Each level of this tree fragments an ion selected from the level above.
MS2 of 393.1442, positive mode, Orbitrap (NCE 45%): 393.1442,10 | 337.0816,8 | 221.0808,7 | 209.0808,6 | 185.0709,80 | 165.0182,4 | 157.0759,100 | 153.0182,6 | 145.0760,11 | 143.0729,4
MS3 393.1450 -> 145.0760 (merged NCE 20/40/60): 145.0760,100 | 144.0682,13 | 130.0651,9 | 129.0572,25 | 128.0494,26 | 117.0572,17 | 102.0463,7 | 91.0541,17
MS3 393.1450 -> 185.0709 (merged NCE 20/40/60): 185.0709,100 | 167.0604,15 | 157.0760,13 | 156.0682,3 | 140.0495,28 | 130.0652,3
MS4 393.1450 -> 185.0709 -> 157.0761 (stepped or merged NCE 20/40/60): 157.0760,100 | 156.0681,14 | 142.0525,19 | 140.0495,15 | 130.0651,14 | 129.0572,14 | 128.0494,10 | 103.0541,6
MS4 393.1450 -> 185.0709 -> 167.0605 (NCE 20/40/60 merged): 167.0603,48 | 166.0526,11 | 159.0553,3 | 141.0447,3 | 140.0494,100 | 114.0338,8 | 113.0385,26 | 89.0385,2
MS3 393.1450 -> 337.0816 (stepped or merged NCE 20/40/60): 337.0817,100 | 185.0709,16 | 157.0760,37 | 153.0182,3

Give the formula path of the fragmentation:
C22H21N2O5+ -(C13H12O5)-> C9H9N2+
C22H21N2O5+ -(C11H12O4)-> C11H9N2O+ -(CO)-> C10H9N2+
C22H21N2O5+ -(C11H12O4)-> C11H9N2O+ -(H2O)-> C11H7N2+
C22H21N2O5+ -(C4H8)-> C18H13N2O5+
- State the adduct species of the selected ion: [M+H]+
- Write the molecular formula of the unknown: C22H20N2O5
- Best-matching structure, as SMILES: CC1(C)CC(=O)c2c(O)cc(OCC(=O)Nc3cccc4ncccc34)cc2O1
